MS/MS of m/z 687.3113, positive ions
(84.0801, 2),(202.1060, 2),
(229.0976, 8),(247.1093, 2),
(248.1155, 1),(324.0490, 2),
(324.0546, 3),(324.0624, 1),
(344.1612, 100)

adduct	[2M+H]+
formula	C18H21N3O4
fragments	344.1612 C18H22N3O4+, 229.0976 C13H13N2O2+
groups	carboxylic acid; amide; benzene ring; piperidine; pyrrolidine
name	1-[1-(1,3-benzoxazol-2-yl)piperidine-4-carbonyl]pyrrolidine-2-carboxylic acid
smiles	O=C(O)C1CCCN1C(=O)C1CCN(c2nc3ccccc3o2)CC1
instrument	Bruker timsTOF Pro 2
collision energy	20/40/60 eV combined
ccs	245.2
